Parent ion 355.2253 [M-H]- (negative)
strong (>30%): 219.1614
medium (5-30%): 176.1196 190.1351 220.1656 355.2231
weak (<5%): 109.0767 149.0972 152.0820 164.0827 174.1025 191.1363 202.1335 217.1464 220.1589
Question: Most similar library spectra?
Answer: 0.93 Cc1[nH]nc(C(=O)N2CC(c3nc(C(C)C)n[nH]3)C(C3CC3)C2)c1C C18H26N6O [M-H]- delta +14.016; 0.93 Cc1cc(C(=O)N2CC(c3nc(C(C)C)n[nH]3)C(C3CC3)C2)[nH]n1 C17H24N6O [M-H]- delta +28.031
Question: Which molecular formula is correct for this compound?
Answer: C19H28N6O
Question: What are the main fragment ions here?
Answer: 219.1614 C12H19N4-, 190.1351 C11H16N3-, 176.1196 C10H14N3-, 152.0820 C7H10N3O-, 109.0767 C6H9N2-
Question: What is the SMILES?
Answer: CC(C)c1n[nH]c(C2CN(C(=O)c3cc(C(C)C)[nH]n3)CC2C2CC2)n1
Question: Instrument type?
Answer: Bruker timsTOF Pro 2
Question: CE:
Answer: 40 eV
Question: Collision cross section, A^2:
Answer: 206.4
